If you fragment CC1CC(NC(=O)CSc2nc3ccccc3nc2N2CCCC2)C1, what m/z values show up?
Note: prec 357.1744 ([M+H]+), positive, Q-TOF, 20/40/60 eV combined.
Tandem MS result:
102.0346 28
129.0455 115
160.0098 30
169.0755 53
175.0334 54
188.0293 43
189.0363 69
196.0878 149
202.0447 57
203.0283 37
210.1034 55
229.0675 27
230.0755 244
244.0911 349
272.0862 999
357.1751 50
